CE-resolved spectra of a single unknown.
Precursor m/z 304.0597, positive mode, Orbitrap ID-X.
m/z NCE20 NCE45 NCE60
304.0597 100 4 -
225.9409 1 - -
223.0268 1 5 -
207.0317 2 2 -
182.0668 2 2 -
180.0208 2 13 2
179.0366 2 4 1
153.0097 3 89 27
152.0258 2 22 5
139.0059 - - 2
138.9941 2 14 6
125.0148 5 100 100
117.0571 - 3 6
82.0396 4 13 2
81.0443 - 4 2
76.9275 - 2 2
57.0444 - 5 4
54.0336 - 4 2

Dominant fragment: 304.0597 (C13H11ClN5O2+) at low energy, 125.0148 (C7H6Cl+) at high energy.
Which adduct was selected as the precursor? [M+H]+
Key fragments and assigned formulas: 153.0097 C8H6ClO+, 138.9941 C7H4ClO+, 125.0148 C7H6Cl+
Top-ranked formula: C13H10ClN5O2
Structure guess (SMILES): Cn1nnc2c(=O)n(CC(=O)c3ccc(Cl)cc3)cnc21
